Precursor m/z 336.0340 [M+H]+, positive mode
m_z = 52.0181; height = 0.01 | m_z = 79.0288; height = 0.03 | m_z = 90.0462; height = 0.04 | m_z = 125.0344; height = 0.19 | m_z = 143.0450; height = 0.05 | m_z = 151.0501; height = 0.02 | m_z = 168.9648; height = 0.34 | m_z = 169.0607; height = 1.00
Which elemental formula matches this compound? C14H14BrN3O2. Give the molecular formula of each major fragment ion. 168.9648 C7H6Br+, 125.0344 C5H5N2O2+, 90.0462 C7H6+. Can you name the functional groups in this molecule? amide; benzene ring; imidazole; aryl bromide. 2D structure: O=C(NCc1cccc(Br)c1)c1cn2c(n1)COCC2. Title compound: N-[(3-BROMOPHENYL)METHYL]-5H,6H,8H-IMIDAZO[2,1-C][1,4]OXAZINE-2-CARBOXAMIDE. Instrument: Orbitrap ID-X. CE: NCE 60.
